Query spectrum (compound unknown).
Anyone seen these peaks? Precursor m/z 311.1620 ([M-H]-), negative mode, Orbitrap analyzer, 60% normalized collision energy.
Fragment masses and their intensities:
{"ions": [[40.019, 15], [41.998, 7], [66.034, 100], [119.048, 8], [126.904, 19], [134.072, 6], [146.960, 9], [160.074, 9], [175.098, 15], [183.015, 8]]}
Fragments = 175.098 C9H11N4-, 160.074 C8H8N4-, 119.048 C6H5N3-, 66.034 C4H4N-, 41.998 CNO-, 40.019 C2H2N-
Diagnostic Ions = 41.998 = cyanate
Formula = C16H20N6O
Smiles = Cc1nn(C)c(C)c1-c1cc(C(=O)NCCn2cccc2)[nH]n1
